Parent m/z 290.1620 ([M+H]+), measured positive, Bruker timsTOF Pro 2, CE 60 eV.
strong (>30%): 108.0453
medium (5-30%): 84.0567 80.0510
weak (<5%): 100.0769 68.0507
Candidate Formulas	C14H19N5O2 (+2.9 ppm), C11H23ClF3N3 (+5.1 ppm), C11H23N5O2S (-8.7 ppm); 13 CHNOPSFCl formulas within 10 ppm
Formula	C14H19N5O2
Fragments	108.0453 C6H6NO+; 100.0769 C5H10NO+; 84.0567 C3H6N3+; 80.0510 C5H6N+
Groups	amide, methoxy, pyrrolidine
Name	3-[(2S,4R)-4-methoxy-1-(2-methyl-1H-pyrrole-3-carbonyl)pyrrolidin-2-yl]-4-methyl-4H-1,2,4-triazole
Smiles	COC1CC(c2nncn2C)N(C(=O)c2cc[nH]c2C)C1
